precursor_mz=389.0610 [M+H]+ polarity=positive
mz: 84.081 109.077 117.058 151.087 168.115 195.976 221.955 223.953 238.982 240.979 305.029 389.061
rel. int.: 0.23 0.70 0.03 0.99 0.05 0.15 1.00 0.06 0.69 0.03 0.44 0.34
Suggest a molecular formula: C17H17BrN4O2
Which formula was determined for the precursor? C17H18BrN4O2+
Groups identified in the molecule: amide, benzene ring, indole, aryl bromide
Please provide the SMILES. Cc1nc(C2(NC(=O)c3cc4ccc(Br)cc4[nH]3)CCCC2)no1
Instrument: Bruker timsTOF Pro 2
Which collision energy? 20 eV
CCS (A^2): 186.6
